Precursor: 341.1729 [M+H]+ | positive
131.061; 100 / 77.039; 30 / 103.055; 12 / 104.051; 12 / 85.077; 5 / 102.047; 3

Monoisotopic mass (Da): 340.1648. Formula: C17H20N6O2. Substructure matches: amide; tertiary amine; benzene ring; pyrrolidine; pyrazole. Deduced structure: CC(=O)NC1(c2nc(C)no2)CCN(Cc2ccc3cn[nH]c3c2)C1. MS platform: Bruker timsTOF Pro 2. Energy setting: 60 eV. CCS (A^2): 184.9.
